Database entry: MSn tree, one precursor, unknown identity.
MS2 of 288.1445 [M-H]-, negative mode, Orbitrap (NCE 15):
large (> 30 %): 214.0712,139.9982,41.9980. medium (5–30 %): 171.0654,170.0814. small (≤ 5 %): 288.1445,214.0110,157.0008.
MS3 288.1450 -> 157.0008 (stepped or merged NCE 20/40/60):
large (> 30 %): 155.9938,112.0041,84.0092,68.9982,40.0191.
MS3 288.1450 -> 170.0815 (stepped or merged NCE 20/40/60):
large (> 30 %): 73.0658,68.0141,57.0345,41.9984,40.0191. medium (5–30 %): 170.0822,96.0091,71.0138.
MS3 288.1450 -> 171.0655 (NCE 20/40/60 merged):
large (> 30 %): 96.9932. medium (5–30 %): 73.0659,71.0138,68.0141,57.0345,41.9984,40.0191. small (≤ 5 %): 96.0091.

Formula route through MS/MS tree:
C13H22NO6- -(C8H19O)-> C5H3NO5-
C13H22NO6- -(C5H10O3)-> C8H12NO3-
C13H22NO6- -(C5H11NO2)-> C8H11O4-
Best-fit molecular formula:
C13H23NO6
SMILES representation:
CC(C)(C)OC(=O)NC(CC(=O)O)C(=O)OC(C)(C)C
Record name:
Boc-d-asp-otbu
